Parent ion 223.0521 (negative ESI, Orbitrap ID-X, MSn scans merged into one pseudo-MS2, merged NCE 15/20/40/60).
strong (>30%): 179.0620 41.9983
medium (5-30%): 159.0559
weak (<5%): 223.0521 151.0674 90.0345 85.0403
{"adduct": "[M-H]-", "formula": "C10H9FN2O3", "neutral_losses": "CO2 (carbon dioxide) to 179.0620", "diagnostic_ions": "41.9983 = cyanate", "smiles": "O=C(O)c1cc(N2CCNC2=O)ccc1F", "name": "2-fluoro-5-(2-oxoimidazolidin-1-yl)benzoic acid"}
